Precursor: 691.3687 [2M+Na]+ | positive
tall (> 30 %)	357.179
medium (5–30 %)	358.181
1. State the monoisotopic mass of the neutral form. 334.1893
2. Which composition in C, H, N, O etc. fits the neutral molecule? C18H26N2O4
3. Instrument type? Bruker timsTOF Pro 2
4. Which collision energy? 40 eV
5. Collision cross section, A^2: 248.2
